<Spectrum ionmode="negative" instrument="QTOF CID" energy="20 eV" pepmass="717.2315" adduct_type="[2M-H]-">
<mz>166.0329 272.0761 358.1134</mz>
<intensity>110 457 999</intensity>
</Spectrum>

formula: C19H21NO4S
groups: carboxylic acid, amide, benzene ring, thiophene
smiles: O=C(O)CCCOc1ccc(CNC(=O)c2cc3c(s2)CCC3)cc1
